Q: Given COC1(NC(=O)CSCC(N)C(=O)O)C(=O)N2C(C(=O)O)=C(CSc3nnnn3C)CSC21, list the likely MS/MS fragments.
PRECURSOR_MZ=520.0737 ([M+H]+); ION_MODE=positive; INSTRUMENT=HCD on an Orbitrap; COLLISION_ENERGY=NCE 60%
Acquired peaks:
strong (>30%): 112.0213 115.0322
medium (5-30%): 60.0442 74.0056 85.0104 88.0212 114.0370 116.0162 137.0165 138.0785 139.0322 158.0267 161.0377 171.0585 183.0220 215.0482
